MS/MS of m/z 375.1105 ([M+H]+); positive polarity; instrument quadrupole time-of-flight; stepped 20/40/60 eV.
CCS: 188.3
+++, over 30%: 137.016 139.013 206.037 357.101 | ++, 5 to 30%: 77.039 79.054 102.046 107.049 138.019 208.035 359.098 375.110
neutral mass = 374.1033
precursor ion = C19H20ClN2O4+
fragments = 357.101 C19H18ClN2O3+; 206.037 C11H9ClNO+; 107.049 C7H7O+; 79.054 C6H7+; 77.039 C6H5+
neutral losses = H2O (water) to 357.101
diagnostic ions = 77.039 = phenyl
formula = C19H19ClN2O4
rdbe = 11
groups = carboxylic acid; amide; benzene ring; aryl chloride
name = 5-({[5-(4-chlorophenyl)-4-methyl-1,3-oxazol-2-yl]methyl}carbamoyl)spiro[2.3]hexane-1-carboxylic acid
smiles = Cc1nc(CNC(=O)C2CC3(C2)CC3C(=O)O)oc1-c1ccc(Cl)cc1
